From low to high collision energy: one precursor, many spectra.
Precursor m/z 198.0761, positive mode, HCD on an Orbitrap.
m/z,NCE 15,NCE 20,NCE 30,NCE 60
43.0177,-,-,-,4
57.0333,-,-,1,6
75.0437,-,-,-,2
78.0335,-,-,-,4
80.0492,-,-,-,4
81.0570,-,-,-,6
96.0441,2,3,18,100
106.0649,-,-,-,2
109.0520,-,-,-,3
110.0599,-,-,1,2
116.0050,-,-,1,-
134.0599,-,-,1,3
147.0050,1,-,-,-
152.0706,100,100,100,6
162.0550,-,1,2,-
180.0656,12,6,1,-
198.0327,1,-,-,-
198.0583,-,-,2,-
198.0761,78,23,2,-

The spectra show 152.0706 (C8H10NO2+) as the strongest signal at low energy, with 96.0441 (C5H6NO+) taking its place at high energy.
adduct	[M+H]+
fragments	180.0656 C9H10NO3+, 152.0706 C8H10NO2+, 96.0441 C5H6NO+
formula	C9H11NO4
smiles	CC(O)(Cn1ccccc1=O)C(=O)O
